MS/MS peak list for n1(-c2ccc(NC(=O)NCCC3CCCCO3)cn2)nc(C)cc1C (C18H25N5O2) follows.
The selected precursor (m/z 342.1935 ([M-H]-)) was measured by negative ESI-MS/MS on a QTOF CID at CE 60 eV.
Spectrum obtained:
tall (>30%): [107.0496 132.0569 172.0756]
medium (5-30%): [80.0513 131.0488 146.0722 157.0531 187.0995]
short (<5%): [78.0350 91.0327]
CCS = 196.8
